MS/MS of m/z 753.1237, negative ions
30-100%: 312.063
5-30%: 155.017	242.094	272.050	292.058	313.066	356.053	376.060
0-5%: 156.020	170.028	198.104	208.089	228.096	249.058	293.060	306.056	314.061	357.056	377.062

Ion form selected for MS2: [2M-H]-. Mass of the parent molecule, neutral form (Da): 377.0657. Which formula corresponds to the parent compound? C14H14F3N3O4S. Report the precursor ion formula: C28H27F6N6O8S2-. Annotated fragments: 155.017 C7H7O2S-. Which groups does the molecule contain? carboxylic acid; sulfonamide; benzene ring; pyrazole; trifluoromethyl. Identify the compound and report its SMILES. Cc1cc(S(=O)(=O)Nc2cc(C)n(CC(F)(F)F)n2)ccc1C(=O)O. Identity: 2-methyl-4-{[5-methyl-1-(2,2,2-trifluoroethyl)-1H-pyrazol-3-yl]sulfamoyl}benzoic acid. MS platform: Bruker timsTOF Pro 2. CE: 60 eV. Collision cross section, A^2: 244.4.
